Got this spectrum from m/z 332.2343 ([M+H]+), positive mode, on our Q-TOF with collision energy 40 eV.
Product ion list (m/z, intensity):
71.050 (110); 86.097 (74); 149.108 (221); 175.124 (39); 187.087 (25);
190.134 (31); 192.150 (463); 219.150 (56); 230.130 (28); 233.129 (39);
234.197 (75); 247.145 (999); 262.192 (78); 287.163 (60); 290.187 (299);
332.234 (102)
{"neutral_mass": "331.2260", "precursor_ion": "C19H30N3O2+", "fragments": "290.187 C16H24N3O2+, 247.145 C14H19N2O2+, 192.150 C11H18N3+, 149.108 C9H13N2+, 71.050 C4H7O+", "neutral_losses": "C3H6 (propene) to 290.187", "formula": "C19H29N3O2", "rdbe": "7", "groups": "amide; tertiary amine; aniline nitrogen; benzene ring; piperazine", "smiles": "Cc1cc(NC(=O)C2CCCO2)cc(N2CCN(C(C)C)CC2)c1", "name": "N-{3-methyl-5-[4-(propan-2-yl)piperazin-1-yl]phenyl}oxolane-2-carboxamide"}
